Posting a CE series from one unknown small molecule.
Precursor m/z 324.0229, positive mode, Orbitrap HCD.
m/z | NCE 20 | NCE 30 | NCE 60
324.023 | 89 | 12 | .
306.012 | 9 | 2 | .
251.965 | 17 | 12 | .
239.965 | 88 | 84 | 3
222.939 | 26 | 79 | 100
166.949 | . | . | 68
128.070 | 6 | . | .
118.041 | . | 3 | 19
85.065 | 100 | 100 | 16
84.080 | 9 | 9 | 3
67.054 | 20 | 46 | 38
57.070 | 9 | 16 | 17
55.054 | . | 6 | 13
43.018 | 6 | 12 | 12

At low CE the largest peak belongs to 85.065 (C5H9O+); by high CE, 222.939 (C9H4BrO2+) is largest.
1. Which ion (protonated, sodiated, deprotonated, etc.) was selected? [M+H]+
2. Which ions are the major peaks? 251.965 C10H7BrNO2+, 239.965 C9H7BrNO2+, 222.939 C9H4BrO2+, 166.949 C7H4Br+, 118.041 C8H6O+, 85.065 C5H9O+, 67.054 C5H7+, 57.070 C4H9+
3. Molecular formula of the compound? C14H14BrNO3
4. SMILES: O=C(NCC1CCCO1)c1cc2cc(Br)ccc2o1
